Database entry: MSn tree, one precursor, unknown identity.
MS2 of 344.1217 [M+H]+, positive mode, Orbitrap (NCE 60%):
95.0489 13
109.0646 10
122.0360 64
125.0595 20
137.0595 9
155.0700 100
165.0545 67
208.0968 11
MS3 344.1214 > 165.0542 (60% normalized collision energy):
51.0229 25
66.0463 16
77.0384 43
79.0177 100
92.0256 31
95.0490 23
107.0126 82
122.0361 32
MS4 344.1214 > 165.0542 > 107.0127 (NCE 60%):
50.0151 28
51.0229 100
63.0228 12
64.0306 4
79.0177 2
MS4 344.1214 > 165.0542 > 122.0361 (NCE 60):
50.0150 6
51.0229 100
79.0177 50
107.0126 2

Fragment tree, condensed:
C15H17F3N3O3+ -(C6H8F3N3)-> C9H9O3+ -(C3H6O)-> C6H3O2+
C15H17F3N3O3+ -(C6H8F3N3)-> C9H9O3+ -(C2H3O)-> C7H6O2+
- Suggest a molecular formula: C15H16F3N3O3
- What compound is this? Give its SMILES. COc1cc(OC)cc(C(=O)NCCn2ccc(C(F)(F)F)n2)c1
